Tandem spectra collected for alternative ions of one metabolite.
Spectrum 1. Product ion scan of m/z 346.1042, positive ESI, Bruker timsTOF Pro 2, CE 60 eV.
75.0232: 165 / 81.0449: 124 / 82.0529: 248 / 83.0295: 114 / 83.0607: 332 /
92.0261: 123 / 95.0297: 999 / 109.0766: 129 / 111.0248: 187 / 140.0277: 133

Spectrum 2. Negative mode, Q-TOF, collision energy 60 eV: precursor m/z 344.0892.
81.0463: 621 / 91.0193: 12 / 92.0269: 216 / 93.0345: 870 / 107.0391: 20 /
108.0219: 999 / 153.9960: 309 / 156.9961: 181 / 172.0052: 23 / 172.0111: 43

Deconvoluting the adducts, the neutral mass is 345.0969 from 346.1042 as [M+H]+; 345.0965 from 344.0892 as [M-H]-.
1. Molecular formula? C14H17F2N3O3S
2. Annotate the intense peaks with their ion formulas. from the [M+H]+ precursor, 140.0277 C5H6N3S+, 95.0297 C6H4F+, 83.0607 C4H7N2+, 82.0529 C4H6N2+, 75.0232 C6H3+
3. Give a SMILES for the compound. Cc1nccn1CCCNS(=O)(=O)c1ccccc1OC(F)F
4. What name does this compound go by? 2-(difluoromethoxy)-N-[3-(2-methyl-1H-imidazol-1-yl)propyl]benzene-1-sulfonamide
